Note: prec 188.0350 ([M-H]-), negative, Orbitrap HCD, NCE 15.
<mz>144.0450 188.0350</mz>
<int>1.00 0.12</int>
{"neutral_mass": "189.0426", "candidate_formulas": "C8H9F2NS (-0.5 ppm), C10H7NO3 (-1.7 ppm), C5H8ClN5O (+2.9 ppm)", "formula": "C10H7NO3", "fragments": "144.0450 C9H6NO-", "class": "Isoquinolines and derivatives", "smiles": "OC(=O)c1cc2ccccc2c(=O)[nH]1", "name": "1-oxo-1,2-dihydroisoquinoline-3-carboxylic acid"}
